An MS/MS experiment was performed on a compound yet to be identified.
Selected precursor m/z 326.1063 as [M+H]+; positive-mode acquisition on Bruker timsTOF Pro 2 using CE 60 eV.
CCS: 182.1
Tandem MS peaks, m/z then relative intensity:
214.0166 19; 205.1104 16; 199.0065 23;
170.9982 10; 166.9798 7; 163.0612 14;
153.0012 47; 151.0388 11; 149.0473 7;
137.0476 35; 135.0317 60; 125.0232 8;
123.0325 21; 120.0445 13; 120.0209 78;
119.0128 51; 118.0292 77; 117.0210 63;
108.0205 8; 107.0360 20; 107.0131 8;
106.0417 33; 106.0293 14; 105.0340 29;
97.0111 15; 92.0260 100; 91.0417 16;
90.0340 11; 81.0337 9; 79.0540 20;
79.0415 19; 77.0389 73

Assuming [M+H]+, subtracting the adduct gives 326.1063 - 1.0073 = 325.0990 Da for the neutral.
58 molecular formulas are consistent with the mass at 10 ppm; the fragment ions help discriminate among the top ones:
C13H13F2N5O3 +1.2 ppm, 96%
C15H19NO5S +1.9 ppm, 100%
C16H15N5OS -2.2 ppm, 94%
C13H16FN5O2S -5.7 ppm, 96%
Annotation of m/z 166.9798 as C7H3O3S+ requires C15H19NO5S; C13H13F2N5O3 cannot supply it.
C15H19NO5S explains the most fragment signal, so it is taken as the formula (+1.9 ppm, 7 rings plus double bonds).
Key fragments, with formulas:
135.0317 C7H5NO2+, loss of C8H15O3S
120.0209 C7H4O2+, loss of C8H16NO3S
119.0128 C7H3O2+, loss of C8H17NO3S
118.0292 C7H4NO+, loss of C8H16O4S
117.0210 C7H3NO+, loss of C8H17O4S
92.0260 C6H4O+, loss of C9H16NO4S
77.0389 C6H5+, loss of C9H15NO5S; phenyl
Conclusion: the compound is O=S(C)(=O)c1cc(NC(=O)CC(C)C2CC2)cc(C(=O)O)c1, formula C15H19NO5S.
The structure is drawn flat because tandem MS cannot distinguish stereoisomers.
